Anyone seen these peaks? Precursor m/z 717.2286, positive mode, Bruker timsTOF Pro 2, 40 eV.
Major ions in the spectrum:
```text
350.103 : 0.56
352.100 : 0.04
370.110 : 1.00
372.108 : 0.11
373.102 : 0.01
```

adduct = [2M+Na]+
formula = C18H19ClFN3O
